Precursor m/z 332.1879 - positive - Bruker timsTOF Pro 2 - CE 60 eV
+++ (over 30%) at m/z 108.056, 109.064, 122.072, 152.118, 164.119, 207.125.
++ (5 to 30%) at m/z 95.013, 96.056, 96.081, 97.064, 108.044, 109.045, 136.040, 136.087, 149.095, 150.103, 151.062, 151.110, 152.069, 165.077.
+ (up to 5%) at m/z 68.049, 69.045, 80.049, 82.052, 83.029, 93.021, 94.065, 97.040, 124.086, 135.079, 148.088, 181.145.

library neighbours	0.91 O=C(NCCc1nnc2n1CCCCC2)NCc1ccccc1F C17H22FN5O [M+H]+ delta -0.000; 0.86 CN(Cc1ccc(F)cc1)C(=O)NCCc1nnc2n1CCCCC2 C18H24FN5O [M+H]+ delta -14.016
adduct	[M+H]+
candidate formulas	C17H22FN5O (-0.6 ppm), C16H29NO4S (-3.3 ppm), C11H24F3N5O3 (-7.6 ppm), C12H28F2N3O3P (-9.1 ppm); 27 CHNOPSFCl formulas within 10 ppm
formula	C17H22FN5O
precursor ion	C17H23FN5O+
fragments	207.125 C10H15N4O+, 164.119 C9H14N3+, 152.118 C8H14N3+, 136.087 C7H10N3+, 136.040 C5H4N4O+, 122.072 C6H8N3+, 109.045 C7H6F+, 108.056 C5H6N3+
diagnostic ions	109.045 = fluorobenzyl
smiles	O=C(NCCc1nnc2n1CCCCC2)NCc1ccc(F)cc1
name	1-[(4-fluorophenyl)methyl]-3-(2-{5H,6H,7H,8H,9H-[1,2,4]triazolo[4,3-a]azepin-3-yl}ethyl)urea
